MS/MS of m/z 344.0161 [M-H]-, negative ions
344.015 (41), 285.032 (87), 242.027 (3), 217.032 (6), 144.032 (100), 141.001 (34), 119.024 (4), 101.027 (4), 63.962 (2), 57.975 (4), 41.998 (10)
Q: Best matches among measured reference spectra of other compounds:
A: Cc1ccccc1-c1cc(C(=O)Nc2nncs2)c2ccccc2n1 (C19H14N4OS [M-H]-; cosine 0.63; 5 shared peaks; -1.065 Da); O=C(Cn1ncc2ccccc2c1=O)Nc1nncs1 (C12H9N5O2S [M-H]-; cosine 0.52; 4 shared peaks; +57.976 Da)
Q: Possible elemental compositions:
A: C14H7N3O8 (+0.2 ppm), C17H10Cl2FN3 (-0.6 ppm), C15H11N3O3S2 (-2.3 ppm); 59 CHNOPSFCl formulas within 5 ppm
Q: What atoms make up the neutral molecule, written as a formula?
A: C15H11N3O3S2
Q: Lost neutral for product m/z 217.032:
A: C3HN3OS
Q: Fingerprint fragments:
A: 41.998 = cyanate
Q: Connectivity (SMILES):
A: O=C(Nc1nncs1)c1ccc(S(=O)(=O)c2ccccc2)cc1
Q: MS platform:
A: Orbitrap ID-X, MSn scans merged into one pseudo-MS2
Q: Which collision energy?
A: stepped or merged NCE 20/30/40/60
